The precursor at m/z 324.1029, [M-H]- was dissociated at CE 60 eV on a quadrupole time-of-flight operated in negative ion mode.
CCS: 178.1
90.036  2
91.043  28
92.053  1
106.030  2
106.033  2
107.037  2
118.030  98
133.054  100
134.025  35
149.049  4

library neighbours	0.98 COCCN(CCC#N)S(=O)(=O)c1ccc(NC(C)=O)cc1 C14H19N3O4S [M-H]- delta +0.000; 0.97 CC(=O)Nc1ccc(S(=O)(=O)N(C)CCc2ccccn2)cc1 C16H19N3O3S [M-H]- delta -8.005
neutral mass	325.1096
formula	C14H19N3O4S
precursor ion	C14H18N3O4S-
fragments	133.054 C8H7NO-, 118.030 C7H4NO-, 91.043 C6H5N-
groups	amide, sulfonamide, benzene ring, piperazine
smiles	C1CN(C(C)=O)CCN1S(=O)(=O)c1ccc(NC(C)=O)cc1
